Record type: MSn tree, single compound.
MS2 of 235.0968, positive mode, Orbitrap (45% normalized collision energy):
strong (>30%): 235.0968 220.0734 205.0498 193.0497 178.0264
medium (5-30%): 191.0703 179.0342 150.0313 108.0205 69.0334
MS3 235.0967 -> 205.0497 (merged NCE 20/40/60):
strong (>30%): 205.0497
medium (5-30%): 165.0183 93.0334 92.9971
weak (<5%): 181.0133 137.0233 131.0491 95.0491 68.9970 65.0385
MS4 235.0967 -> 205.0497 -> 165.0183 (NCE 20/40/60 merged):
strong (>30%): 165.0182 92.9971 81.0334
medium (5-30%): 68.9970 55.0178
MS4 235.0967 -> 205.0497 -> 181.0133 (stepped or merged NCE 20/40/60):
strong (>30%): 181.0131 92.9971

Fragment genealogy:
C13H15O4+ -(C2H6)-> C11H9O4+ -(C3H4)-> C8H5O4+
- State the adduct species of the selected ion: [M+H]+
- Write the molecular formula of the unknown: C13H14O4
- Structure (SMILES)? COc1cc2c(c3c1C(=O)CC(C)O3)CCO2
- Best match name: Antibiotic LL-D253gamma
